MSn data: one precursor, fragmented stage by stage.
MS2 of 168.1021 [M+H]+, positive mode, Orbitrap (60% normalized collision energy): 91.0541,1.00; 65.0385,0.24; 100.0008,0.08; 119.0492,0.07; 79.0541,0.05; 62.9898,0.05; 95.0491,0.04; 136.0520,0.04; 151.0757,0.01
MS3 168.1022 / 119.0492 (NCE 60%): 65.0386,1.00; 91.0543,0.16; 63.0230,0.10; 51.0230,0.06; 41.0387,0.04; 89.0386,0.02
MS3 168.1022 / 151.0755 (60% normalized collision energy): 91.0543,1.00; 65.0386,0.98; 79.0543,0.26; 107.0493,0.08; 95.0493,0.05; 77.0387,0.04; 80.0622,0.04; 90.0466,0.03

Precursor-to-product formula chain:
C9H14NO2+, minus CH7NO gives C8H7O+
C9H14NO2+, minus H3N gives C9H11O2+
Q: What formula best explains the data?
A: C9H13NO2
Q: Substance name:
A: 4-(2-Aminoethyl)-2-methoxyphenol
Q: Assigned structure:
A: COc1cc(CCN)ccc1O
